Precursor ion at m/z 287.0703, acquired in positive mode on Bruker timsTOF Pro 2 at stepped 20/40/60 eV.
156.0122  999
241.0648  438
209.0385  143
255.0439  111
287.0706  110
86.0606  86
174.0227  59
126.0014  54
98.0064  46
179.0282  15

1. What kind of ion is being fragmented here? [M+H]+
2. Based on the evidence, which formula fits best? C11H14N2O5S
3. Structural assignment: COCc1nc(C(=O)N2CCOCC2C(=O)O)cs1
4. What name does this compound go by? 4-[2-(methoxymethyl)-1,3-thiazole-4-carbonyl]morpholine-3-carboxylic acid
